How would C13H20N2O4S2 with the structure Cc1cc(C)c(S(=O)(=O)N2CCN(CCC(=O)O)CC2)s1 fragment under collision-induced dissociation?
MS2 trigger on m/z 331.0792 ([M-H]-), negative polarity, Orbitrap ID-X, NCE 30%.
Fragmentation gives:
```
259.0578 = 100
149.0386 = 26
174.9889 = 12
331.0793 = 10
189.9998 = 8
71.0134 = 6
63.9620 = 5
287.0894 = 3
157.0978 = 3
64.9698 = 3
```
